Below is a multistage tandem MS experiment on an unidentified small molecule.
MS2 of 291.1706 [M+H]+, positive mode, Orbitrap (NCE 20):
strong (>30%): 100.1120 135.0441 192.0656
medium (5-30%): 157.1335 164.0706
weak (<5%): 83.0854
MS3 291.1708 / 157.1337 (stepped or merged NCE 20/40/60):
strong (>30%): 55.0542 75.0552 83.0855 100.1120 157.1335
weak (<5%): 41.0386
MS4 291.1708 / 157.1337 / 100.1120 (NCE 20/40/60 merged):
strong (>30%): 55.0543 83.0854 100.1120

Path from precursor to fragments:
C16H23N2O3+, minus C8H6O2 gives C8H17N2O+, minus C2H3NO gives C6H14N+
Molecular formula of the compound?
C16H22N2O3
Which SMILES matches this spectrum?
Cc1ccc(O)c(C(=O)NCC(=O)NC2CCCCC2)c1
Molecule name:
N-cyclohexyl-2-[(2-hydroxy-5-methylphenyl)formamido]acetamide
